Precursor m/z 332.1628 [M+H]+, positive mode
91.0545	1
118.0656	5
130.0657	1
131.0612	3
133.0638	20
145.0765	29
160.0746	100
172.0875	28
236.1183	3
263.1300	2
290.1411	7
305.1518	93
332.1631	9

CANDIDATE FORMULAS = C15H26FN3S2 (+0.9 ppm), C18H17N7 (+3.0 ppm), C14H22FN3O5 (+3.5 ppm), C12H24F3N3O2S (+4.2 ppm), C11H24ClF2N5O2 (-9.5 ppm); 43 CHNOPSFCl formulas within 10 ppm
FORMULA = C18H17N7
FRAGMENTS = 172.0875 C10H10N3+; 160.0746 C8H8N4+; 118.0656 C8H8N+
GROUPS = aniline nitrogen; benzene ring
SMILES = Cc1cc(CNc2cccc(-n3cnnc3)c2)ccc1-n1cncn1
INSTRUMENT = Bruker timsTOF Pro 2
COLLISION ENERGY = 40 eV
CCS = 171.4
